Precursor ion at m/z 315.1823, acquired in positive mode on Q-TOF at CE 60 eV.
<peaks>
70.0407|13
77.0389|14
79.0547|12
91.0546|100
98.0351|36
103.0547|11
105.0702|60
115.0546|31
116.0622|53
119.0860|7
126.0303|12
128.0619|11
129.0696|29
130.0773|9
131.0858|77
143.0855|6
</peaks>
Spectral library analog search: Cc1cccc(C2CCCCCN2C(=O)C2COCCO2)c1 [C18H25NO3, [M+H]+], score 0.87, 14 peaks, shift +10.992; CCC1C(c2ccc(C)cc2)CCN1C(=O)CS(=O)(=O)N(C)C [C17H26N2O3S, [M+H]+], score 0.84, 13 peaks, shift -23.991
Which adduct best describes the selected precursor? [M+H]+
What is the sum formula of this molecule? C17H22N4O2
Substructure-indicative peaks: 91.0546 = benzyl/tropylium, 77.0389 = phenyl
Substructures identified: amide; benzene ring; pyrrolidine
Translate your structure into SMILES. CCC1C(c2ccc(C)cc2)CCN1C(=O)Cn1cn[nH]c1=O
